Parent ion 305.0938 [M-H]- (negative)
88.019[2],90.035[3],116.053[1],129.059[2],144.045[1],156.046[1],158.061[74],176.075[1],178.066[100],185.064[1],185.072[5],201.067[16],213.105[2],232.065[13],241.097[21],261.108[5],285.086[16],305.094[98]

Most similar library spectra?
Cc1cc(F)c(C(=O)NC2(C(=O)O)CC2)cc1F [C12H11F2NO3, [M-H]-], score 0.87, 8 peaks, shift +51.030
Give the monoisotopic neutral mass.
306.1016
What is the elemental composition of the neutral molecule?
C15H15FN2O4
Which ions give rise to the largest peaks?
285.086 C15H13N2O4-; 241.097 C14H13N2O2-; 232.065 C12H9FN2O2-; 201.067 C11H9N2O2-; 185.072 C11H9N2O-; 158.061 C10H8NO-
So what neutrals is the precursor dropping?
FH (hydrogen fluoride) to 285.086
Proposed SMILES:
O=C(NC1(C(=O)O)CC1)c1cc(N2CCCC2=O)ccc1F
Instrument:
Bruker timsTOF Pro 2
Energy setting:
stepped 20/40/60 eV
CCS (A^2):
177.4
